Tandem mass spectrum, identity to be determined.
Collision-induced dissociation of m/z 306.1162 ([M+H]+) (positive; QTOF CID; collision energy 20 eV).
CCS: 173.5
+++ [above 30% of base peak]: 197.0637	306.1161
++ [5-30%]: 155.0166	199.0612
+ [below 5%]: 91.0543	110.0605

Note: [M+H]+ assumed; M = 306.1162 - 1.0073 = 305.1089 Da.
Mass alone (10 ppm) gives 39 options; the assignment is C16H19NO3S, error +1.2 ppm, RDBE 8.
Main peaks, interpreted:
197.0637 C10H13O2S+, loss of C6H7NO
155.0166 C7H7O2S+, loss of C9H13NO
Rough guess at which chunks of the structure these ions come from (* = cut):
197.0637 *CCCS(=O)(=O)c1cccc(C)c1
155.0166 *S(=O)(=O)c1cccc(C)c1
The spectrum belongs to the C16H19NO3S compound Cc1cccc(S(=O)(=O)CCCOc2ccc(C)nc2)c1.
